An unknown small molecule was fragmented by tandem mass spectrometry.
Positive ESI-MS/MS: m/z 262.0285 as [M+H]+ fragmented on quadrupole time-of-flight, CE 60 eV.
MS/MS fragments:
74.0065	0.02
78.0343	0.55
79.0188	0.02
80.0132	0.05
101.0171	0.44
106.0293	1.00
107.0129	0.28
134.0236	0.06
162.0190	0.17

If [M+H]+ is correct, the neutral compound is 262.0285 - 1.0073 = 261.0212 Da.
Elemental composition C11H7N3O3S (+1.6 ppm, RDBE 10), picked from 36 formulas within 10 ppm.
Assigned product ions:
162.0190 C8H4NO3+, loss of C3H4N2S
134.0236 C7H4NO2+, loss of C4H4N2OS
106.0293 C6H4NO+, loss of C5H4N2O2S
101.0171 C3H5N2S+, loss of C8H3NO3
The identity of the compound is O=C(Nc1nccs1)c1cccc2[nH]c(=O)oc12, formula C11H7N3O3S.
